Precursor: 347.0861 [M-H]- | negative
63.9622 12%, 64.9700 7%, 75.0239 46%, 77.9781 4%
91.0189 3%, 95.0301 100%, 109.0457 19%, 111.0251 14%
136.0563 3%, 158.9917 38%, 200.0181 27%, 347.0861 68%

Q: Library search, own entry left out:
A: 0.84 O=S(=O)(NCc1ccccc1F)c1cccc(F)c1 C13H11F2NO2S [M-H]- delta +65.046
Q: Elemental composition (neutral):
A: C17H17FN2O3S
Q: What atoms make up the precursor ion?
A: C17H16FN2O3S-
Q: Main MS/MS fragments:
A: 158.9917 C6H4FO2S-; 95.0301 C6H4F-; 77.9781 CH2O2S-; 75.0239 C6H3-; 64.9700 HO2S-; 63.9622 O2S-
Q: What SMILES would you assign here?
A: Cc1ccc(N2CCC(NS(=O)(=O)c3cccc(F)c3)C2=O)cc1
Q: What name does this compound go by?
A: 3-FLUORO-N-[1-(4-METHYLPHENYL)-2-OXOPYRROLIDIN-3-YL]BENZENE-1-SULFONAMIDE
Q: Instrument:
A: Orbitrap ID-X, MSn scans merged into one pseudo-MS2
Q: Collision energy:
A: merged NCE 20/40/45/60
